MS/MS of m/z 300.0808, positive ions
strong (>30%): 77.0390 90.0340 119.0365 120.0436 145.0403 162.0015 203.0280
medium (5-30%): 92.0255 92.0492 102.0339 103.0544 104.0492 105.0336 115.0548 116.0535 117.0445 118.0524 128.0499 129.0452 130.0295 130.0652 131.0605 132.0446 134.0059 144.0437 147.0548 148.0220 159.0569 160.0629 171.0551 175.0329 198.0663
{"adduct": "[M+H]+", "formula": "C15H13N3O2S", "precursor_ion": "C15H14N3O2S+", "smiles": "C=CCn1c(SCc2ccon2)nc2ccccc2c1=O", "name": "2-{[(1,2-oxazol-3-yl)methyl]sulfanyl}-3-(prop-2-en-1-yl)-3,4-dihydroquinazolin-4-one", "instrument": "Bruker timsTOF Pro 2", "collision_energy": "60 eV", "ccs": "161.6"}
